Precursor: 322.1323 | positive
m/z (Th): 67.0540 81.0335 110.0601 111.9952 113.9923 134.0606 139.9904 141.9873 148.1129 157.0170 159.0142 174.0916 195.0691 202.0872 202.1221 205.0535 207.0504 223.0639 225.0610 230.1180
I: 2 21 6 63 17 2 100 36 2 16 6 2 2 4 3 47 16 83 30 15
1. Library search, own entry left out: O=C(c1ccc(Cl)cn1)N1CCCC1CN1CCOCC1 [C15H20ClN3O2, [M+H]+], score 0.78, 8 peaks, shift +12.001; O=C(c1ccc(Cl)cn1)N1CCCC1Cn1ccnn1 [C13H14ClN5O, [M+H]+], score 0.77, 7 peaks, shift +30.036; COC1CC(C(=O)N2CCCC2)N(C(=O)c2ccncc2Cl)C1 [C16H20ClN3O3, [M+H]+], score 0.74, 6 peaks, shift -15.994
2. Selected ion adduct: [M+H]+
3. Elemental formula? C16H20ClN3O2
4. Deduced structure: O=C(NC1(C(=O)NCC2CC2)CCCC1)c1ccc(Cl)cn1
5. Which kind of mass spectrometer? Bruker timsTOF Pro 2
6. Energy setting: 40 eV
7. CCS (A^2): 177.6
